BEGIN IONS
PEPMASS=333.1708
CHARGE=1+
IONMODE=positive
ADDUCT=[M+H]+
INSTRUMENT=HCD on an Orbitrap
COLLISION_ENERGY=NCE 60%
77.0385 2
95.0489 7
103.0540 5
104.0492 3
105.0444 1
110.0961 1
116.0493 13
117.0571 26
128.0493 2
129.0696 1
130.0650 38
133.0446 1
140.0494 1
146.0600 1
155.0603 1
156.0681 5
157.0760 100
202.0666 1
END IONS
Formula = C20H20N4O
Groups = lactam; aniline nitrogen; benzene ring; pyrazole
Smiles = O=C1CCCc2cc(NCc3ccn(-c4ccccc4)n3)ccc2N1
